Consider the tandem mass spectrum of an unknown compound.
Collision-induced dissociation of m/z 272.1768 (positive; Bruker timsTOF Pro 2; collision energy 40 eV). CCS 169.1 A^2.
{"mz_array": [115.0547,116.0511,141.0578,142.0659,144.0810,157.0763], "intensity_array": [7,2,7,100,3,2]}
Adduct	[M+H]+
Formula	C16H21N3O
Smiles	CC(C)NC(=O)CN(C)Cc1ccc2ncccc2c1
Name	2-{methyl[(quinolin-6-yl)methyl]amino}-N-(propan-2-yl)acetamide
